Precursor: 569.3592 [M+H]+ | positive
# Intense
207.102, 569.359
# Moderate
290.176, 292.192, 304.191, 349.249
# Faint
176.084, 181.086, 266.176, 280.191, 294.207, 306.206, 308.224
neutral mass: 568.3512
formula: C33H48N2O6
fragments: 349.249 C20H33N2O3+, 304.191 C18H26NO3+, 292.192 C17H26NO3+, 290.176 C17H24NO3+, 207.102 C12H15O3+
smiles: C(CCC=Cc1cc(OC)c(OC)c(OC)c1)N1CCCN(CCCC=Cc2cc(OC)c(OC)c(OC)c2)CC1
instrument: Orbitrap ID-X
collision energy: NCE 20%
